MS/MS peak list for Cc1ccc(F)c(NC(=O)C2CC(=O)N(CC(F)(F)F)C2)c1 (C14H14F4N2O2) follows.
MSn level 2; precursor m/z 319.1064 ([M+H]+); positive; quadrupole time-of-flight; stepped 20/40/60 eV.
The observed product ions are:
mass | RA | label
83.0120 | 7 | C4H3O2+
92.0309 | 44 | C3H4F2N+
110.0216 | 9 | C3H3F3N+
112.0373 | 99 | C3H5F3N+
124.0563 | 11 | C7H7FN+
125.0641 | 23 | 
126.0718 | 68 | C7H9FN+
138.0529 | 7 | C5H7F3N+
146.0419 | 9 | 
162.0721 | 7 | 
166.0482 | 39 | C6H7F3NO+
180.0823 | 8 | C10H11FNO+
190.0673 | 7 | 
194.0432 | 9 | C7H7F3NO2+
208.0777 | 100 | C11H11FNO2+
319.1071 | 25 | C14H15F4N2O2+
Collision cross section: 170.6
